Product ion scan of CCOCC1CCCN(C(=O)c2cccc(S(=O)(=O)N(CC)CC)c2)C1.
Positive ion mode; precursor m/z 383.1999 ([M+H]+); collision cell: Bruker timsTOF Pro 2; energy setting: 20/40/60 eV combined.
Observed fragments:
{"peak_mz": [72.0814, 76.0312, 77.0391, 92.0263, 93.0339, 104.0262, 105.0339, 120.0209, 121.0287, 164.1073, 168.9956, 192.1023, 197.0509, 240.0692, 337.1588, 383.2008], "rel_int": [21, 27, 184, 30, 66, 41, 769, 88, 241, 122, 513, 67, 29, 915, 350, 1000], "ion": ["C4H10N+", "C6H4+", "C6H5+", "C6H4O+", "C6H5O+", "C7H4O+", "C7H5O+", "", "C7H5O2+", "", "C7H5O3S+", "", "C9H11NO2S+", "C11H14NO3S+", "C17H25N2O3S+", "C19H31N2O4S+"]}
CCS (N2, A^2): 195.0
